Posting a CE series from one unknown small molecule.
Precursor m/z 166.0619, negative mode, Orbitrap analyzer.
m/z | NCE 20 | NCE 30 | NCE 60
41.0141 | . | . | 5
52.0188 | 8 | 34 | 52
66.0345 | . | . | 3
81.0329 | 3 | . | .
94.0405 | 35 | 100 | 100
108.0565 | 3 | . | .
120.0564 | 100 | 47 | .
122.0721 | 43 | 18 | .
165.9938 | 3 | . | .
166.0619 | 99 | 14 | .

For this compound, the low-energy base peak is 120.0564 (C6H6N3-) and the high-energy base peak is 94.0405 (C4H4N3-).
{"adduct": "[M-H]-", "formula": "C7H9N3O2", "smiles": "C1CCC(C(=O)O)n2ncnc21"}
